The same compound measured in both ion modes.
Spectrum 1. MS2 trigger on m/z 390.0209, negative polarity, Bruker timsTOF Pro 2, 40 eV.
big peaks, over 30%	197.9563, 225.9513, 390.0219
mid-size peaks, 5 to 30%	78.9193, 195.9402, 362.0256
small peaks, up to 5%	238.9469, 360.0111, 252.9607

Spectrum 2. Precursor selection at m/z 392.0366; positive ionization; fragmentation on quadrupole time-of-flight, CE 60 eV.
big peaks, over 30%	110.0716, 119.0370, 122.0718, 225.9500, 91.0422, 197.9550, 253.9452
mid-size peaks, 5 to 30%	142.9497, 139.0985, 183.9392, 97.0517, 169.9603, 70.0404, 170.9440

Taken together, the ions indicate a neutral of 391.0282 from 390.0209 as [M-H]-, 391.0293 from 392.0366 as [M+H]+.
Formula: C15H14BrN5O3
Fragments: from the [M+H]+ precursor, 225.9500 C8H5BrNO2+; 197.9550 C7H5BrNO+; 122.0718 C6H8N3+; 119.0370 C5H3N4+; 110.0716 C5H8N3+
Smiles: O=C1COc2cc(Br)cc(C(=O)NCc3nncn3C3CC3)c2N1
